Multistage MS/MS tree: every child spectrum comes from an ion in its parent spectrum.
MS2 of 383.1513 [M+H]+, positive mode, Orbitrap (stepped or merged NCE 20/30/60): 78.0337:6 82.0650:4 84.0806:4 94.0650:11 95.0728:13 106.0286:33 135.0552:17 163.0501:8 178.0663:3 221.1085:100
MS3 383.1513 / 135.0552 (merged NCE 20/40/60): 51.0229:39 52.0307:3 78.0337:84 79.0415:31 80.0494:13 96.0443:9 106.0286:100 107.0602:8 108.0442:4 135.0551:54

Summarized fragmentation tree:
C20H20FN4O3+, minus C13H13FN2O2 gives C7H7N2O+
formula: C20H19FN4O3
smiles: O=C(NCC(=O)N1CCC(c2noc3cc(F)ccc23)CC1)c1cccnc1
